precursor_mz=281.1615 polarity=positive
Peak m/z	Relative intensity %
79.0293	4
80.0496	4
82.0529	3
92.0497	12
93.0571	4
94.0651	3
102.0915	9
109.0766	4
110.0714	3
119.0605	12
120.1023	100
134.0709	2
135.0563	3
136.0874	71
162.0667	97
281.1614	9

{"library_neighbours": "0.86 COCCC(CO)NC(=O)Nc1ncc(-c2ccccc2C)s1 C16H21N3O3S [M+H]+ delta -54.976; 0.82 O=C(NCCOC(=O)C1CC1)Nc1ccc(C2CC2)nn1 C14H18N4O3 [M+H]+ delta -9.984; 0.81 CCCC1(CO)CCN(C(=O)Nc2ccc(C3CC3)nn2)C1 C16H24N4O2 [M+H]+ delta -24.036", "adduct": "[M+H]+", "candidate_formulas": "C13H20N4O3 (+2.4 ppm), C8H21ClN8O (+5.5 ppm), C12H24O7 (+7.2 ppm), C13H23ClF2N2 (+8.7 ppm); 12 CHNOPSFCl formulas within 10 ppm", "formula": "C13H20N4O3", "fragments": "162.0667 C8H8N3O+, 136.0874 C7H10N3+, 120.1023 C5H14NO2+, 119.0605 C7H7N2+, 102.0915 C5H12NO+, 92.0497 C6H6N+, 80.0496 C5H6N+, 79.0293 C4H3N2+", "groups": "alcohol, urea", "smiles": "CC(CO)(CO)CNC(=O)Nc1ccc(C2CC2)nn1", "instrument": "Bruker timsTOF Pro 2", "collision_energy": "20/40/60 eV combined", "ccs": "166.3"}
